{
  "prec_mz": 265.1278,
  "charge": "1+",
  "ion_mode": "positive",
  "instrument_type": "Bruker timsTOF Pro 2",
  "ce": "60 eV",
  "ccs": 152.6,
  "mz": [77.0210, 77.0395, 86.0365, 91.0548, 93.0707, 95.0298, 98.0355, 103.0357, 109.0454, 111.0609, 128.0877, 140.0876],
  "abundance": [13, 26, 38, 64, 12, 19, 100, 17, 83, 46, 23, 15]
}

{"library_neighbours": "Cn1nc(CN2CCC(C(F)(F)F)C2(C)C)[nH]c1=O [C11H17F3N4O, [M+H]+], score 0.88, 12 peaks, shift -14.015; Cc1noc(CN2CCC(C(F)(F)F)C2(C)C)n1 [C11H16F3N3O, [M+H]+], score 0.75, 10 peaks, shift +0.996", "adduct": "[M+H]+", "candidate_formulas": "C12H19ClF2N2 (+0.2 ppm), C10H15F3N4O (+2.8 ppm), C10H18F2N4S (-5.7 ppm), C15H20O2S (+8.0 ppm); 13 CHNOPSFCl formulas within 10 ppm", "formula": "C10H15F3N4O", "fragments": "128.0877 C7H11FN+, 111.0609 C7H8F+, 98.0355 C3H4N3O+, 91.0548 C7H7+, 86.0365 C2H4N3O+", "groups": "tertiary amine, pyrrolidine, trifluoromethyl", "smiles": "C(c1nc(=O)[nH][nH]1)N1CCC(C(F)(F)F)C1(C)C", "name": "5-{[2,2-dimethyl-3-(trifluoromethyl)pyrrolidin-1-yl]methyl}-2,3-dihydro-1H-1,2,4-triazol-3-one"}
